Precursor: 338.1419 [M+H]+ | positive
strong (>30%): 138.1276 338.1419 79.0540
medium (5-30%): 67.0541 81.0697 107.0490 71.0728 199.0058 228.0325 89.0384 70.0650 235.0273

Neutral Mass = 337.1348
Candidate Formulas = C17H23NO4S (-0.5 ppm), C15H17F2N5O2 (-1.2 ppm), C7H19ClF3N9O (-2.1 ppm), C10H17F6N5O (+2.7 ppm), C18H24FNS2 (+3.6 ppm); 25 CHNOPSFCl formulas within 5 ppm
Formula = C17H23NO4S
Fragments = 138.1276 C9H16N+, 107.0490 C7H7O+, 81.0697 C6H9+, 79.0540 C6H7+, 67.0541 C5H7+
Diagnostic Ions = 70.0650 = pyrrolinium (proline/pyrrolidine immonium)
Rdbe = 7
Smiles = O=C(O)Cc1cccc(S(=O)(=O)N2CCC(C3CCCC3)C2)c1
Instrument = Orbitrap ID-X, MSn scans merged into one pseudo-MS2
Collision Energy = merged NCE 20/30/40/60
